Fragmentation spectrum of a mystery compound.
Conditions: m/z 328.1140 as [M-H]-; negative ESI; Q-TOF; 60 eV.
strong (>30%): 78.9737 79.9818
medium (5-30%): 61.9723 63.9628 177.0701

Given [M-H]-, one obtains M = 328.1140 + 1.0073 = 329.1213 Da.
formula_candidates=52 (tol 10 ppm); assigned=C14H20FN3O3S; error=+1.0 ppm; rdbe=6
Annotated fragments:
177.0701 C6H13N2O2S-, loss of C8H6FNO
79.9818 H2NO2S-, loss of C14H17FN2O
78.9737 HNO2S-, loss of C14H18FN2O
63.9628 O2S-, loss of C14H19FN3O
61.9723 NOS-, loss of C14H19FN2O2
The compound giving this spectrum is N-[(3-fluorophenyl)methyl]-4-(sulfamoylmethyl)piperidine-1-carboxamide, C14H20FN3O3S, SMILES NS(=O)(=O)CC1CCN(C(=O)NCc2cccc(F)c2)CC1.
